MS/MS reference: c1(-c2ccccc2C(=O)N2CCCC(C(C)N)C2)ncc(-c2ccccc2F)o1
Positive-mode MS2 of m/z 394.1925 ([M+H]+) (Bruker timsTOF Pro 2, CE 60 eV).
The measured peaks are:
m/z	Height	label
104.0262	100
266.0620	43	C16H9FNO2+
123.0247	12
76.0314	10
183.0608	10
218.0606	9
190.0657	8
211.0558	8
212.0627	7
246.0560	6	C16H8NO2+
238.0671	6	C15H9FNO+
239.0547	6
134.0410	4	C8H5FN+
132.0210	4
210.0707	3
130.0290	2	C8H4NO+
CCS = 192.1
